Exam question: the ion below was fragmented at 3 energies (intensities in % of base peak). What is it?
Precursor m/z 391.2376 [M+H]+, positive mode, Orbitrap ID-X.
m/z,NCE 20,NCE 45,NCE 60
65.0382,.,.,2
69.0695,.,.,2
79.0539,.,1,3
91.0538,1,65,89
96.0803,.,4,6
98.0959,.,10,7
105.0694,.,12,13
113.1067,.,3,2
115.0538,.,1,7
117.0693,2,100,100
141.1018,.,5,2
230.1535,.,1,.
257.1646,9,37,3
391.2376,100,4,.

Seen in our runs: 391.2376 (C25H31N2O2+) tops the low-energy scan, 117.0693 (C9H9+) tops the high-energy scan.
Fragment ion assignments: 257.1646 C16H21N2O+; 117.0693 C9H9+; 105.0694 C8H9+; 98.0959 C6H12N+; 91.0538 C7H7+
Neutral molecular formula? C25H30N2O2
Compound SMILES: CCC(CC)(C1=NC(Cc2ccccc2)CO1)C1=NC(Cc2ccccc2)CO1
